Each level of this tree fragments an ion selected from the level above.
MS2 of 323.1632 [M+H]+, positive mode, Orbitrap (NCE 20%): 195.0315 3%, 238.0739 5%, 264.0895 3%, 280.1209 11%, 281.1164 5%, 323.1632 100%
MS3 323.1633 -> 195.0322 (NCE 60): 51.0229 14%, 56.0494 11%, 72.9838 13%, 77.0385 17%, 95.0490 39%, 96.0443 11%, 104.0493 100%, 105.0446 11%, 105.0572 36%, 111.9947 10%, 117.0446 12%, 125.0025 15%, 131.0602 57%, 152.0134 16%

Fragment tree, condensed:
C16H24ClN4O+ -(C7H16N2)-> C9H8ClN2O+
Deduce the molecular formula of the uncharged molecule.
C16H23ClN4O
Structure, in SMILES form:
CC(C)N1CCN(C(=O)c2cc(NC3CC3)ncc2Cl)CC1
